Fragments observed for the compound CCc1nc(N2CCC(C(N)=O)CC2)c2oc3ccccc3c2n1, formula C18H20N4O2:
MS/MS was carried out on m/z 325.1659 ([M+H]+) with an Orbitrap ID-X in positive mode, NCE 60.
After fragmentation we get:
84.0807(16%)(C5H10N+) 159.0553(20%) 160.0393(51%) 162.0774(17%) 176.0932(22%) 198.0787(19%)(C12H10N2O+) 199.0866(18%)(C12H11N2O+) 214.0976(60%)(C12H12N3O+) 226.0975(100%)(C13H12N3O+) 252.1130(35%)(C15H14N3O+) 280.1445(33%)(C17H18N3O+) 325.1659(57%)(C18H21N4O2+)
